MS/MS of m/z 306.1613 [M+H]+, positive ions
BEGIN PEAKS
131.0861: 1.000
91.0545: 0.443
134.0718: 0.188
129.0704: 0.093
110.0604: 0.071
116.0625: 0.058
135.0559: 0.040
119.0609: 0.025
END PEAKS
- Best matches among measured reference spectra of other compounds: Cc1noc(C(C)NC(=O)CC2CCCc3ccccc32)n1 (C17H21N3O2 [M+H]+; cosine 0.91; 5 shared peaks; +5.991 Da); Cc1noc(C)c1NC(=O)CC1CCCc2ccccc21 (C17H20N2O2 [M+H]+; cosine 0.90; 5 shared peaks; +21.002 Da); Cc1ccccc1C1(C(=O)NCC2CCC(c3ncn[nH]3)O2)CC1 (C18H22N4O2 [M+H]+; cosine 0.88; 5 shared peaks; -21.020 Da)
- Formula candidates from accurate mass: C8H22ClF2N7O (-0.7 ppm), C9H20FN9S (-2.0 ppm), C13H24ClF4N (+2.2 ppm), C19H19N3O (+4.0 ppm); 12 CHNOPSFCl formulas within 5 ppm
- what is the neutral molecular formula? C19H19N3O
- Give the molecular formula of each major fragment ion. 134.0718 C7H8N3+, 131.0861 C10H11+, 129.0704 C10H9+, 116.0625 C9H8+, 91.0545 C7H7+
- Do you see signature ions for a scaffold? 91.0545 = benzyl/tropylium
- Compound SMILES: c1(CC2CCCc3ccccc32)nc(-c2ncccc2C)no1
- Which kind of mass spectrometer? Orbitrap ID-X
- Which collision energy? NCE 60
